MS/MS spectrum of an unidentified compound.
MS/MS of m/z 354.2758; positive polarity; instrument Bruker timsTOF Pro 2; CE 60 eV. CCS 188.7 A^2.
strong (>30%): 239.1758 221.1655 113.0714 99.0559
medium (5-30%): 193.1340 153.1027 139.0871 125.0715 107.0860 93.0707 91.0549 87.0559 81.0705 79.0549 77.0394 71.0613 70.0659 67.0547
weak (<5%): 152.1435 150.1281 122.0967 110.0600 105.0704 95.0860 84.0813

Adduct [M+H]+ -> M = 354.2758 - 1.0073 = 353.2685 Da
14 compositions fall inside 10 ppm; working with C19H35N3O3 (+1.9 ppm; RDBE 4).
Sub-formulas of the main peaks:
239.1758 C13H23N2O2+, loss of C6H13NO
221.1655 C13H21N2O+, loss of C6H15NO2
125.0715 C6H9N2O+, loss of C13H27NO2
113.0714 C5H9N2O+, loss of C14H27NO2
99.0559 C4H7N2O+, loss of C15H29NO2
93.0707 C7H9+, loss of C12H27N3O3
81.0705 C6H9+, loss of C13H27N3O3
Spectrum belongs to rac-(3R,4R)-3-cyclopentyl-N-[2-(3,3-dimethylmorpholin-4-yl)ethyl]-4-hydroxypiperidine-1-carboxamide (C19H35N3O3); structure given as CC1(C)COCCN1CCNC(=O)N1CCC(O)C(C2CCCC2)C1.
